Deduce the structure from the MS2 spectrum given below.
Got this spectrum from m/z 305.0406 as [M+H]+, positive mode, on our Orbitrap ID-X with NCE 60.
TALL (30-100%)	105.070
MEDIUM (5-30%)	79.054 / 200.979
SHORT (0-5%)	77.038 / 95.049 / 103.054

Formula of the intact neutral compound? C14H12N2O2S2
SMILES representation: Cc1ccc(CSc2nc3[nH]c(O)cc(=O)c3s2)cc1
